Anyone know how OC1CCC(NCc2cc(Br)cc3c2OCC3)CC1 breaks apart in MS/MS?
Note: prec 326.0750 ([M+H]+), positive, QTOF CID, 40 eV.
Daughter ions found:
104.0625:8[C8H8+] 131.0499:6[C9H7O+] 132.0577:27[C9H8O+] 182.9809:5[C8H8Br+] 210.9757:100[C9H8BrO+]
Collision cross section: 170.6
